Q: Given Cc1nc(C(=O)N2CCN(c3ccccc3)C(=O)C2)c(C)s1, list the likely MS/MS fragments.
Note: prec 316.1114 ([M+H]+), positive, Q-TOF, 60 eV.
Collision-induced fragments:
big peaks (above 30% of base peak): 70.9957; 98.9905; 139.0329; 140.0178. mid-size peaks (5-30%): 77.0393; 83.9669; 98.0067; 112.0221. small peaks (below 5%): 69.9754; 91.0550; 117.0576; 118.0643; 157.0763; 158.0281; 187.0329; 215.0639.
CCS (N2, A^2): 171.8
